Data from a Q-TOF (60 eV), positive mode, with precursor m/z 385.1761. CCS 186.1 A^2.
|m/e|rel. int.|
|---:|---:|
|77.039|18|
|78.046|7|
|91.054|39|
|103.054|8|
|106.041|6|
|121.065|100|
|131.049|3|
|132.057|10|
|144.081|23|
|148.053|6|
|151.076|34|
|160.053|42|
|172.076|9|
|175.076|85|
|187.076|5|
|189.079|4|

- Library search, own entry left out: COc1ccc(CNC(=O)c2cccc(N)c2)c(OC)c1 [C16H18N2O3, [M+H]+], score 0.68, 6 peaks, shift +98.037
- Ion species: [M+H]+
- What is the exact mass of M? 384.1685
- Top-ranked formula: C21H24N2O5
- Label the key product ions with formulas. 175.076 C11H11O2+; 160.053 C10H8O2+; 151.076 C9H11O2+; 121.065 C8H9O+; 91.054 C7H7+
- Which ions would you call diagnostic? 121.065 = methoxybenzyl, 91.054 = benzyl/tropylium, 77.039 = phenyl
- Connectivity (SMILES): COc1ccc(CN2C(=O)NC3CC2(C)Oc2c(OC)cccc23)c(OC)c1
